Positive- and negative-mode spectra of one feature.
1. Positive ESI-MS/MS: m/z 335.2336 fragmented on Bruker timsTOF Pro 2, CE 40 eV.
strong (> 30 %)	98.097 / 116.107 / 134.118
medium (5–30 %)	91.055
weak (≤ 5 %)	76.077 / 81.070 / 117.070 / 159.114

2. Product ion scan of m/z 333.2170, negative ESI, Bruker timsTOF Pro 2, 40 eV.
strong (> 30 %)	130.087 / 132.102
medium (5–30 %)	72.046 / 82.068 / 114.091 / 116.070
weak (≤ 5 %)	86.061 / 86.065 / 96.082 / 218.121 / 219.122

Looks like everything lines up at 334.2263 from 335.2336 as [M+H]+; 334.2243 from 333.2170 as [M-H]- neutral.
formula	C19H30N2O3
fragments	from the [M-H]- precursor, 132.102 C6H14NO2-, 130.087 C6H12NO2-, 114.091 C6H12NO-, 82.068 C5H8N-, 72.046 C3H6NO-
smiles	CC(O)CN(C(=O)NC1CCC(c2ccccc2)CC1)C(C)CO
name	3-(1-hydroxypropan-2-yl)-3-(2-hydroxypropyl)-1-(4-phenylcyclohexyl)urea
